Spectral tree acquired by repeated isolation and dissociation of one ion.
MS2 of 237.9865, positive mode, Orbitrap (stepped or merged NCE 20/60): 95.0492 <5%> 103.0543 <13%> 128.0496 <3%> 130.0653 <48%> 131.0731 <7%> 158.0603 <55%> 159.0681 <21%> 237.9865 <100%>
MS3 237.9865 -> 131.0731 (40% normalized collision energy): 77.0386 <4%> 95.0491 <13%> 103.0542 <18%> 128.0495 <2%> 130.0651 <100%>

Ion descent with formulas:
C10H9BrNO+ -(CBrO)-> C9H9N+
1. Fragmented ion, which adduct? [M+H]+
2. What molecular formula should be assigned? C10H8BrNO
3. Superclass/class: Organoheterocyclic compounds > Quinolines and derivatives > Haloquinolines
4. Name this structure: Tilbroquinol
5. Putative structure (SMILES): Cc1cc(Br)c(O)c2ncccc12
